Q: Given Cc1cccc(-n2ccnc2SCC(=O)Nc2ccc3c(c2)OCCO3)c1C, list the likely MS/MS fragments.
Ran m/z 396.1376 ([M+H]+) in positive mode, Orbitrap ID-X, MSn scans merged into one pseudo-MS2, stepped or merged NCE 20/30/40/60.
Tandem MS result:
{"peakList": [[91.0542, 26], [115.0542, 28], [116.0620, 17], [117.0698, 11], [130.0650, 6], [131.0855, 19], [142.0651, 12], [143.0729, 49], [144.0806, 38], [145.0885, 10], [156.0807, 6], [158.0963, 100], [175.0628, 6], [217.0795, 7], [245.0743, 62], [396.1375, 14]]}
